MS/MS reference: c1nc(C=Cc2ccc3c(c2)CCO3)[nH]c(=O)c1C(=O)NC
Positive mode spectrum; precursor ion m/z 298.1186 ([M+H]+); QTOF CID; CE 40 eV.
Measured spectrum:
Major (30-100%)	68.9974 172.0751 267.0790 [C15H11N2O3+]
Moderate (5-30%)	82.0286 115.0551 [C9H7+] 127.0542 [C10H7+] 144.0786 144.0815 147.0441 170.0719 186.0782 [C11H10N2O+] 197.0671 198.0561 269.0871
